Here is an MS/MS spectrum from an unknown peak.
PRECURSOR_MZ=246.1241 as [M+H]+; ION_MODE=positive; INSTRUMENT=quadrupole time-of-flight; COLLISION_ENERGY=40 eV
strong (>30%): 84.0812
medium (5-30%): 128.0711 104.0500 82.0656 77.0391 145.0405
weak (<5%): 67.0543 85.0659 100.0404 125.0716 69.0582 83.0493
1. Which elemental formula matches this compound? C13H15N3O2
2. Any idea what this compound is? 1-(3-phenyl-1,2,4-oxadiazol-5-yl)piperidin-4-ol
3. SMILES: c1(-c2noc(N3CCC(O)CC3)n2)ccccc1
